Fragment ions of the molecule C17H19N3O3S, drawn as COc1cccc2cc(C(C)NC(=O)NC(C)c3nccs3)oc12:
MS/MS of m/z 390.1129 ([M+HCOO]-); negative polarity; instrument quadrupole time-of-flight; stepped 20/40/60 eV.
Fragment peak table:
344.108 : 100 C17H18N3O3S-
301.102 : 3
296.102 : 3
232.085 : 5
208.055 : 15
190.087 : 95 C11H12NO2-
175.064 : 75
174.056 : 18 C10H8NO2-
160.041 : 17
96.032 : 3
Ion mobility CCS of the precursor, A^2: 195.9
